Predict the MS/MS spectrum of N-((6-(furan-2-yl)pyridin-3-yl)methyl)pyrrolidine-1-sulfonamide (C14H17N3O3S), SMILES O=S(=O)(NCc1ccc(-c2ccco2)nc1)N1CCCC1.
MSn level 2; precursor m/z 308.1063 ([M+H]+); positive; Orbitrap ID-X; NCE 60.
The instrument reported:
mass=117.057, height=100 C8H7N+ | mass=145.076, height=90 C9H9N2+
mass=145.052, height=42 C9H7NO+ | mass=72.081, height=39 C4H10N+
mass=118.065, height=35 C8H8N+ | mass=173.071, height=34 C10H9N2O+
mass=237.033, height=32 C10H9N2O3S+ | mass=159.068, height=15 C10H9NO+
mass=144.068, height=14 C9H8N2+ | mass=91.054, height=6
mass=172.063, height=5 C10H8N2O+ | mass=177.042, height=4
